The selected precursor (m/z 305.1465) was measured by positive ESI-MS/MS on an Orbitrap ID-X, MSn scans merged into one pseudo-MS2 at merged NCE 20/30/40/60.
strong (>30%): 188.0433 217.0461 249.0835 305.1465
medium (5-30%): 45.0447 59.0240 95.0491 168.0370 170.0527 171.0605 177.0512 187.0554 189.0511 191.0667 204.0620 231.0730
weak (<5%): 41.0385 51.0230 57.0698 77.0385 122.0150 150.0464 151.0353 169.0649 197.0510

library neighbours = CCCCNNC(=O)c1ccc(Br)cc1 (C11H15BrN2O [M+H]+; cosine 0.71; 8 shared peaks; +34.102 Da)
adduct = [M+H]+
formula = C17H18F2N2O
fragments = 249.0835 C13H11F2N2O+; 217.0461 C13H7F2O+; 191.0667 C12H9F2+; 189.0511 C12H7F2+; 188.0433 C12H6F2+; 171.0605 C12H8F+; 170.0527 C12H7F+; 59.0240 CH3N2O+
smiles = CCCCNNC(=O)c1ccc(-c2cccc(F)c2F)cc1
